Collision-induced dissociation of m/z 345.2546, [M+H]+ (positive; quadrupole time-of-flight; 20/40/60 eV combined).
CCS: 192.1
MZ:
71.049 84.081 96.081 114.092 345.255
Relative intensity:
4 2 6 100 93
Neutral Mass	344.2464
Formula	C21H32N2O2
Fragments	114.092 C6H12NO+, 96.081 C6H10N+, 71.049 C4H7O+
Groups	amide, alcohol, tertiary amine, benzene ring, pyrrolidine
Smiles	C(C)(C)(C)c1ccc(C2CCCN2C(=O)CN2CCC(CO)C2)cc1
